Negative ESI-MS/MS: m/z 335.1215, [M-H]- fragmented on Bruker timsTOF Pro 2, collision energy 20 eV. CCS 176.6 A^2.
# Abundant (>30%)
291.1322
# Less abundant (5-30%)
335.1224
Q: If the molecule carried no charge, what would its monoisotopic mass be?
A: 336.1285
Q: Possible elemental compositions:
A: C9H20ClF3N6O2 (-0.2 ppm), C17H18F2N2O3 (+0.7 ppm), C14H22F2N2O3S (-9.4 ppm); 63 CHNOPSFCl formulas within 10 ppm
Q: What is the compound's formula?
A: C17H18F2N2O3
Q: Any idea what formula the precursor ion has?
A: C17H17F2N2O3-
Q: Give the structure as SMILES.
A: O=C(O)c1coc(CN2CCC(Cc3c(F)cccc3F)CC2)n1
